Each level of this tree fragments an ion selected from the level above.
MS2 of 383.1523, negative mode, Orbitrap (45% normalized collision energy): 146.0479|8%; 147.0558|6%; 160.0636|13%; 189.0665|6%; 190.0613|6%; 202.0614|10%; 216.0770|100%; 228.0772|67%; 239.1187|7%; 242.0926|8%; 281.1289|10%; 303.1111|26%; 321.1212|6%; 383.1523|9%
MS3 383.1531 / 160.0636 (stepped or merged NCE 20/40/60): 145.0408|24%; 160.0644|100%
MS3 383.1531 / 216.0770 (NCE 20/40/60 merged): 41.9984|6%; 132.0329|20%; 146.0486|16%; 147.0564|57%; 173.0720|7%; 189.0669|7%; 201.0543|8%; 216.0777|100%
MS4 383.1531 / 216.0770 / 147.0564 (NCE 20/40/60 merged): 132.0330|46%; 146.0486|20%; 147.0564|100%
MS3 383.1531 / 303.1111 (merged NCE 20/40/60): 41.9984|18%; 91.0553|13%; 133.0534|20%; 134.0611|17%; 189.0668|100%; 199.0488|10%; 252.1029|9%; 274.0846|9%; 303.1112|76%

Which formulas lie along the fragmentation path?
C20H20FN4O3-, minus C11H12FN2O2 gives C9H8N2O-
C20H20FN4O3-, minus C9H10FNO gives C11H10N3O2-, minus C3H3NO gives C8H7N2O-
Adduct: [M-H]-
Formula: C20H21FN4O3
Smiles: COc1cc(F)ccc1N1CCN(C(=O)c2ccc3[nH]c(=O)n(C)c3c2)CC1
